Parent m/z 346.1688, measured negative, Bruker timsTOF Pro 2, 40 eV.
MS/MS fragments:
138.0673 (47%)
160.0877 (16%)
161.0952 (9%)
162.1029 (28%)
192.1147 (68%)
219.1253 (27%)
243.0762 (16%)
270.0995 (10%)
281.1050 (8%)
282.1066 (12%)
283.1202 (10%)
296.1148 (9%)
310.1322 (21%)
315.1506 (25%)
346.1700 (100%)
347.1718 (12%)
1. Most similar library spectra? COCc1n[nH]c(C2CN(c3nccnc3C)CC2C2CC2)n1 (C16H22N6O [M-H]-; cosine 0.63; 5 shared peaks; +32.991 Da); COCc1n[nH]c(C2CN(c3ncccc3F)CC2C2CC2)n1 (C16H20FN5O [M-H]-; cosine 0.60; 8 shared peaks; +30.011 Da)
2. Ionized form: [M-H]-
3. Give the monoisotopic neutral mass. 347.1758
4. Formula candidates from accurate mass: C17H22FN5O2 (+0.9 ppm), C11H27ClFN5O4 (+7.2 ppm), C15H21F4N5 (+8.0 ppm), C14H26FN5O2S (-8.8 ppm); 37 CHNOPSFCl formulas within 10 ppm
5. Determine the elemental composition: C17H22FN5O2
6. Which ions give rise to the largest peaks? 315.1506 C16H18FN5O-; 310.1322 C16H16N5O2-; 243.0762 C11H9N5O2-; 219.1253 C11H15N4O-; 192.1147 C10H14N3O-; 162.1029 C9H12N3-; 160.0877 C9H10N3-; 138.0673 C6H8N3O-
7. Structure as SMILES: O(C)c1ccc(F)c(N2CC(c3nc(COC)n[nH]3)C(C3CC3)C2)n1
